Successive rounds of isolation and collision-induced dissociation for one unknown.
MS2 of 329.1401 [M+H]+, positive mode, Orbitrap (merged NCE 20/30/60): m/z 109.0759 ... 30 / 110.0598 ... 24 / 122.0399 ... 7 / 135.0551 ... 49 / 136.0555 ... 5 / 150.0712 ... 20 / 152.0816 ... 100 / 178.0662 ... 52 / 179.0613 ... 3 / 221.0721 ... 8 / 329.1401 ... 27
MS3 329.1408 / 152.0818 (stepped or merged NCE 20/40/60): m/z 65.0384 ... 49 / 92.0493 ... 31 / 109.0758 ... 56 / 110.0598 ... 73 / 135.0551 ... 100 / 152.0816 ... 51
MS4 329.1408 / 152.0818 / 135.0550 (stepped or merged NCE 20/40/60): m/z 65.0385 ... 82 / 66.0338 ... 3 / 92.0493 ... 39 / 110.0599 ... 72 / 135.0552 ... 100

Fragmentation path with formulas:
C17H18FN4O2+, minus C10H8FNO gives C7H10N3O+, minus H3N gives C7H7N2O+
- Molecular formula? C17H17FN4O2
- 2D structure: Cc1cccnc1NC(=O)NC1CC(=O)N(c2cccc(F)c2)C1
